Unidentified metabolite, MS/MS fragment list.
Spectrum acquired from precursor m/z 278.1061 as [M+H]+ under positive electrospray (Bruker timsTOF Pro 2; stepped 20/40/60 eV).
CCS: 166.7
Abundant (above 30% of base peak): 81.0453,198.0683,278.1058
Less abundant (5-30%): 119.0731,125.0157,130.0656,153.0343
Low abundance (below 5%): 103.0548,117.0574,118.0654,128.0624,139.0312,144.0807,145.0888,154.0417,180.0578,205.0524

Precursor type [M+H]+; M(neutral) = 278.1061 - 1.0073 = 277.0988 Da.
formula_candidates=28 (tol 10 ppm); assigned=C14H16ClN3O; error=+2.3 ppm; rdbe=8
Explained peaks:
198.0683 C10H13ClNO+, loss of C4H4N2
180.0578 C10H11ClN+, loss of C4H6N2O
154.0417 C8H9ClN+, loss of C6H8N2O
130.0656 C9H8N+, loss of C5H9ClN2O
125.0157 C7H6Cl+, loss of C7H11N3O; chlorobenzyl
119.0731 C8H9N+, loss of C6H8ClN2O
118.0654 C8H8N+, loss of C6H9ClN2O
103.0548 C8H7+, loss of C6H10ClN3O
81.0453 C4H5N2+, loss of C10H12ClNO
Matched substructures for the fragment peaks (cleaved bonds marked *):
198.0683 *N1CCOC(c2ccc(Cl)cc2)C1
125.0157 *C(*)c1ccc(Cl)cc1
81.0453 *Cc1c[nH]cn1
Record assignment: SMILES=Clc1ccc(C2CN(Cc3c[nH]cn3)CCO2)cc1; formula=C14H16ClN3O
